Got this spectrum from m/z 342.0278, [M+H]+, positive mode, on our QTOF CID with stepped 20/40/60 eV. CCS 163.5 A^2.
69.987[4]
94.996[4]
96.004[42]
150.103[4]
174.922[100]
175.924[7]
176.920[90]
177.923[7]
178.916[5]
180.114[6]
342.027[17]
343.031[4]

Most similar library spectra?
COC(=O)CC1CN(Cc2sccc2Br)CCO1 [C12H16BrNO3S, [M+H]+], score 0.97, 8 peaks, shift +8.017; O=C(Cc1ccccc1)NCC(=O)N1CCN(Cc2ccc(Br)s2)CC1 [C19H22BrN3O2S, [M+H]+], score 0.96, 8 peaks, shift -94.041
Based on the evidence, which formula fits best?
C13H16BrN3OS
Unsaturation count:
7
Identify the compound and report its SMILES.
Cn1ccnc1C1OCCC1NCc1ccc(Br)s1
